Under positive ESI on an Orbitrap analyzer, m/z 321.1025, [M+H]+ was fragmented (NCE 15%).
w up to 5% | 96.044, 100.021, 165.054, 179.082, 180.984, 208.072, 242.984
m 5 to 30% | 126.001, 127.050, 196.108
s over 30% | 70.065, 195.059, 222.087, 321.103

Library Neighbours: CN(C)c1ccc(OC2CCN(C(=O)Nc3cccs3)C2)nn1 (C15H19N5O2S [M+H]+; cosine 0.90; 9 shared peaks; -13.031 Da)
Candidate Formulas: C16H17ClF4 (-0.8 ppm), C14H16N4O3S (+2.8 ppm), C20H17O2P (-4.4 ppm); 40 CHNOPSFCl formulas within 5 ppm
Formula: C14H16N4O3S
Rdbe: 9
Smiles: O=C(Nc1cccs1)N1CCC(Oc2nccnc2OC)C1
